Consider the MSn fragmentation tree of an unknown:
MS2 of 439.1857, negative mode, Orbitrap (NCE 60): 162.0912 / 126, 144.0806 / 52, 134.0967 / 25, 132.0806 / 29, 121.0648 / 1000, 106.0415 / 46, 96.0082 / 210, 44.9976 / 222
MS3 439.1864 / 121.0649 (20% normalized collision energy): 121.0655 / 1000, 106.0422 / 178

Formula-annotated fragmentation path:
C24H27N2O6-, minus C16H18N2O5 gives C8H9O-
{"adduct": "[M+HCOO]-", "formula": "C23H26N2O4", "smiles": "CCOC(=O)C(Cc1c[nH]c2ccccc12)NC(=O)COc1ccc(CC)cc1"}
